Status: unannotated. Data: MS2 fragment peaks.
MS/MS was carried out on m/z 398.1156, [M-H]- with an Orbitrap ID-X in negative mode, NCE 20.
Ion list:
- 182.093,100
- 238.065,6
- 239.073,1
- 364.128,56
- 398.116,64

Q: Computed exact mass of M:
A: 399.1228
Q: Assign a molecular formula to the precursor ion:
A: C18H19F3N3O2S-
Q: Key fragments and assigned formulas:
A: 238.065 C10H12N3O2S-
Q: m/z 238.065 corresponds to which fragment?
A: C10H12N3O2S-
Q: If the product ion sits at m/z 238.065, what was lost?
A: C8H7F3
Q: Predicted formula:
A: C18H20F3N3O2S
Q: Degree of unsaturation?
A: 9
Q: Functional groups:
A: amide, primary amine, benzene ring, thiazole, trifluoromethyl
Q: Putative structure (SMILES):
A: NC(C(=O)Nc1ncc(Cc2ccc(C(F)(F)F)cc2)s1)C1CCOCC1
